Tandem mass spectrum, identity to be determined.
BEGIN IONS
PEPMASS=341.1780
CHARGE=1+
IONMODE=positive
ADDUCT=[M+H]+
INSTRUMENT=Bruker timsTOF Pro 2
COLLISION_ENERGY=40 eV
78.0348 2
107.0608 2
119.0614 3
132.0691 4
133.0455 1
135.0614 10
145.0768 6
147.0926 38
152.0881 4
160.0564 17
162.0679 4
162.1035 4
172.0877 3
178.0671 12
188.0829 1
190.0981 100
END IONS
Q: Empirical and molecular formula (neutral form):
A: C19H21FN4O
Q: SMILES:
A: O=C(NC1CCN(c2ccccn2)C1)N1CCc2cc(F)ccc2C1
Q: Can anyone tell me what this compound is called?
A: 6-fluoro-N-[1-(pyridin-2-yl)pyrrolidin-3-yl]-1,2,3,4-tetrahydroisoquinoline-2-carboxamide
